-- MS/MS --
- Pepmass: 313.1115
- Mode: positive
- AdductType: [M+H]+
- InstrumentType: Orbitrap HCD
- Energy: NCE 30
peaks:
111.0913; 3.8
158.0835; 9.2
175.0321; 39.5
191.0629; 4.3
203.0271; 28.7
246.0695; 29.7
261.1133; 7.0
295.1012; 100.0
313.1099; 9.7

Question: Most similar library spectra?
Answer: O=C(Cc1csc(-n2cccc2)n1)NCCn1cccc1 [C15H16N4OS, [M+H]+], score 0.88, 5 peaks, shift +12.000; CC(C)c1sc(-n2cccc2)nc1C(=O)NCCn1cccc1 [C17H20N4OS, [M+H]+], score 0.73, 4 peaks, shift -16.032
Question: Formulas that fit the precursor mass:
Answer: C16H16N4OS (-0.8 ppm), C14H18FN2O3P (+1.0 ppm), C11H16F4N4S (+3.3 ppm); 25 CHNOPSFCl formulas within 5 ppm
Question: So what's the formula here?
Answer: C16H16N4OS
Question: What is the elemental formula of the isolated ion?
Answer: C16H17N4OS+
Question: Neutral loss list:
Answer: H2O (water) to 295.1012
Question: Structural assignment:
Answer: O=C(Cc1csc(-c2ccccn2)n1)NCCn1cccc1
